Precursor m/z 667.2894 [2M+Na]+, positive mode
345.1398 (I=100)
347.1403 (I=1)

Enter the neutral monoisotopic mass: 322.1504. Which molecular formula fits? C14H21F3N2O3. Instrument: Bruker timsTOF Pro 2. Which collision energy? 60 eV. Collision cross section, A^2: 233.0.
